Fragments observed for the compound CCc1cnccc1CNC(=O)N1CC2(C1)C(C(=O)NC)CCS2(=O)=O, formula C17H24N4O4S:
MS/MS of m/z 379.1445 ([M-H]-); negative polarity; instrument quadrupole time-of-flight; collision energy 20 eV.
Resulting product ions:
64.9693=0.054 HO2S-
153.1003=0.037
178.0982=0.042 C9H12N3O-
217.0652=1.000 C8H13N2O3S-
218.0747=0.050
379.1418=0.088 C17H23N4O4S-
Collision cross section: 187.6
